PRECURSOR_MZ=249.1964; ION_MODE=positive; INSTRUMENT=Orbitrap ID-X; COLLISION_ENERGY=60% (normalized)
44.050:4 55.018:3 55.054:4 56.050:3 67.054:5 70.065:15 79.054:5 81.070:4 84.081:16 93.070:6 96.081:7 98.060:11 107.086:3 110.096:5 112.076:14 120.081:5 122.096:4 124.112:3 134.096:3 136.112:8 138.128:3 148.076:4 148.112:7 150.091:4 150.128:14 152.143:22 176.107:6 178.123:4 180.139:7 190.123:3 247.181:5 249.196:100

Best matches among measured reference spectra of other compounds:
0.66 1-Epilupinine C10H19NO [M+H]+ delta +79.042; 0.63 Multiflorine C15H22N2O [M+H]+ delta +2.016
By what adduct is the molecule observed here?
[M+H]+
Predicted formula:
C15H24N2O
Which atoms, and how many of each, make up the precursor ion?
C15H25N2O+
Major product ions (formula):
152.143 C10H18N+; 150.128 C10H16N+; 112.076 C6H10NO+; 84.081 C5H10N+; 70.065 C4H8N+
Top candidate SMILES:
O=C1CCCC2C3CCCN4CCCC(CN12)C34
